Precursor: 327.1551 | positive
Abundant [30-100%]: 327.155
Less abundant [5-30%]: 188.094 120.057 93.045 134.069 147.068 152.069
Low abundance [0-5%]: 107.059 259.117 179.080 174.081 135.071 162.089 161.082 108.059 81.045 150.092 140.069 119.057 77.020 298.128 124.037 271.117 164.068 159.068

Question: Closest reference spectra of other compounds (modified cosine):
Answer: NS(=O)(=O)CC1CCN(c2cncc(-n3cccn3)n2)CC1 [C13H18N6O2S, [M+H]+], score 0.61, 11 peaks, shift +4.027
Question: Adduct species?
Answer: [M+H]+
Question: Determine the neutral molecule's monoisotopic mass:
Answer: 326.1467
Question: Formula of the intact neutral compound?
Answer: C14H17F3N6
Question: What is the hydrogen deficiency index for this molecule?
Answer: 8
Question: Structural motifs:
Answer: tertiary amine, piperazine, pyrazole, trifluoromethyl
Question: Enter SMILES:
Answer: CC(N1CCN(c2cncc(-n3cccn3)n2)CC1)C(F)(F)F
Question: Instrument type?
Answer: Bruker timsTOF Pro 2
Question: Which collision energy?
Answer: stepped 20/40/60 eV
Question: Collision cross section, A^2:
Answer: 176.2
